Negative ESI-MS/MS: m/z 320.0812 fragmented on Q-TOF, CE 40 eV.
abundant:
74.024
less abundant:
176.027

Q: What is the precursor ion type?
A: [M-H]-
Q: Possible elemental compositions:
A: C15H16ClN3O3 (+1.4 ppm), C9H21Cl2N3O5 (+8.3 ppm), C10H22ClF2N3S2 (-8.4 ppm); 67 CHNOPSFCl formulas within 10 ppm
Q: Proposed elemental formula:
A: C15H16ClN3O3
Q: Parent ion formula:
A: C15H15ClN3O3-
Q: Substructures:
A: carboxylic acid, amide, benzene ring, pyrazole, aryl chloride
Q: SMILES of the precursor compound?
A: Cc1nn(-c2ccc(Cl)cc2)c(C)c1CC(=O)NCC(=O)O
